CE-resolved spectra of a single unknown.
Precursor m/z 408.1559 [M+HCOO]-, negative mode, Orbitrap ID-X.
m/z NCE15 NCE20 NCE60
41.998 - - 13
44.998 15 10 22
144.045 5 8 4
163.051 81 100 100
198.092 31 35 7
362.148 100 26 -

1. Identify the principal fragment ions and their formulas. 198.092 C13H12NO-, 163.051 C8H7N2O2-, 41.998 CNO-
2. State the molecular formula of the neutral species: C21H21N3O3
3. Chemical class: Piperazinoazepines
4. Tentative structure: CC1(C)C=CN2C(=O)C3=CCCN3C(=O)C2CC12Nc1ccccc1C2=O
5. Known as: Austamide
